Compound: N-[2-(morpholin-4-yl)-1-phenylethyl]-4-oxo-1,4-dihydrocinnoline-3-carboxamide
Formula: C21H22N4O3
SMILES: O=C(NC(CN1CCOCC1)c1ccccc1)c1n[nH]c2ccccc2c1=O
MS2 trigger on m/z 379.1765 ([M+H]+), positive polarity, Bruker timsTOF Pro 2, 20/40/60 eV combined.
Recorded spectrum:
* 190.1236  1000
* 379.1769  939
* 292.1089  545
* 172.0513  383
* 145.0405  148
* 173.0388  140
* 105.0707  114
* 103.0549  94
CCS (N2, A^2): 193.8
